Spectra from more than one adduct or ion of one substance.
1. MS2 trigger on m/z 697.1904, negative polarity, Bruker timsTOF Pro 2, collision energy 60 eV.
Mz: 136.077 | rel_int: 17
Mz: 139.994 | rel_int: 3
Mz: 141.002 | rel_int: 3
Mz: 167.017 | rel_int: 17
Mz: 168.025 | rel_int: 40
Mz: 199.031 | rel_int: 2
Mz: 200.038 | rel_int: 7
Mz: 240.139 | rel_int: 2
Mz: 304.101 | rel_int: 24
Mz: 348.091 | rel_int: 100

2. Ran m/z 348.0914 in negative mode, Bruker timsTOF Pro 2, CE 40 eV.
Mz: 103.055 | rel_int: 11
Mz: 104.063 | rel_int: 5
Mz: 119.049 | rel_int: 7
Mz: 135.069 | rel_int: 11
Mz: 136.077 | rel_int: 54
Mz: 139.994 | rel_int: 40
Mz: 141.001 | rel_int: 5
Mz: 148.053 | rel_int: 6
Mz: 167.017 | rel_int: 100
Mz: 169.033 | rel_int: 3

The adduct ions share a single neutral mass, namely 349.0988 from 697.1904 as [2M-H]-, 349.0987 from 348.0914 as [M-H]-.
{"formula": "C17H19NO5S", "fragments": "from the [2M-H]- precursor, 348.091 C17H18NO5S-; 304.101 C16H18NO3S-; 168.025 C8H8O2S-; 167.017 C8H7O2S-; 136.077 C8H10NO-", "smiles": "COCc1cccc(NS(=O)(=O)c2ccc(CCC(=O)O)cc2)c1"}
